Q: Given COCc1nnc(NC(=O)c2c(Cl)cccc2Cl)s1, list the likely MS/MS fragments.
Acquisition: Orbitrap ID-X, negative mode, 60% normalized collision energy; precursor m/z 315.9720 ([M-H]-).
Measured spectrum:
mz,intensity
41.9982,4
57.9753,6
144.9616,100
212.9629,86
